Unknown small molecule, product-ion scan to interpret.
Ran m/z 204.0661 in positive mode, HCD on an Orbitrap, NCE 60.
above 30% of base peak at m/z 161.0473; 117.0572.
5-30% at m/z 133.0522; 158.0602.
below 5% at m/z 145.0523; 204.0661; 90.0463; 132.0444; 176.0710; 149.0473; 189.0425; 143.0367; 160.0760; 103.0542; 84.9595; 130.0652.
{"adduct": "[M+H]+", "neutral_mass": "203.0582", "fragments": "161.0473 C9H7NO2+; 158.0602 C10H8NO+; 145.0523 C9H7NO+; 117.0572 C8H7N+", "formula": "C11H9NO3", "groups": "carboxylic acid; methoxy; benzene ring; pyridine", "smiles": "COc1ccc2nccc(C(=O)O)c2c1", "name": "Quininic acid", "reported_from": "Abutilon theophrasti"}
